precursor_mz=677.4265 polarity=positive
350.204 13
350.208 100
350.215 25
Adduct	[2M+Na]+
Formula	C21H29NO2
Fragments	350.208 C21H29NNaO2+
Instrument	Bruker timsTOF Pro 2
Collision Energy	60 eV
Ccs	256.2
